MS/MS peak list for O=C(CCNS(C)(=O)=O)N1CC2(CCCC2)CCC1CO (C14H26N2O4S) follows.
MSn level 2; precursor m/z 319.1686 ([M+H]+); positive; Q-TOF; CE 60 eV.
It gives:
170.155 = 100 = C10H20NO+, 152.144 = 32 = C10H18N+, 138.129 = 11 = C9H16N+, 135.117 = 46 = C10H15+, 109.103 = 18 = C8H13+
108.012 = 52 = C2H6NO2S+, 107.086 = 33 = C8H11+, 105.071 = 8 = C8H9+, 95.086 = 91 = C7H11+, 93.071 = 57 = C7H9+
91.054 = 33 = C7H7+, 81.071 = 56 = C6H9+, 79.054 = 51 = C6H7+, 77.039 = 50 = C6H5+, 69.071 = 7 = C5H9+
67.055 = 18 = C5H7+
